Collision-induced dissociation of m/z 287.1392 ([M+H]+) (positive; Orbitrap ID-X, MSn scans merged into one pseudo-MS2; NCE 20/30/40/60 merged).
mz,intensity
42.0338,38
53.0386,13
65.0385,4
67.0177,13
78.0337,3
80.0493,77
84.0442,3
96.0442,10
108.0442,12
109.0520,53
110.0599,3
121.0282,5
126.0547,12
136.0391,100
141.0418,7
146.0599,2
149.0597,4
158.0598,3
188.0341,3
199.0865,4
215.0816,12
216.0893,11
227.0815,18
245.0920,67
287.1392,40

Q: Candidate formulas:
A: C16H18N2O3 (+0.6 ppm), C14H20F2N2S (+1.4 ppm), C13H19FN2O4 (-3.4 ppm); 14 CHNOPSFCl formulas within 5 ppm
Q: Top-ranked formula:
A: C16H18N2O3
Q: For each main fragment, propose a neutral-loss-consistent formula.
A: 245.0920 C13H13N2O3+; 136.0391 C7H6NO2+; 80.0493 C5H6N+
Q: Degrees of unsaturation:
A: 9
Q: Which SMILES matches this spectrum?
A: CC(C)Oc1ccccc1NC(=O)c1ccn(C)c(=O)c1
Q: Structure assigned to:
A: 1-methyl-2-oxo-N-[2-(propan-2-yloxy)phenyl]-1,2-dihydropyridine-4-carboxamide
